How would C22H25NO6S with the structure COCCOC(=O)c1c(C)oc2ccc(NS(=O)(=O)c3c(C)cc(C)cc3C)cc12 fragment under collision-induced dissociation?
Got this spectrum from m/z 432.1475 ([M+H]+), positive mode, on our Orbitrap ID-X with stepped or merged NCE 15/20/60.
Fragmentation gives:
```text
145.0519|54 = C9H7NO+
173.0468|100
249.0988|62 = C13H15NO4+
356.0944|79 = C19H18NO4S+
```
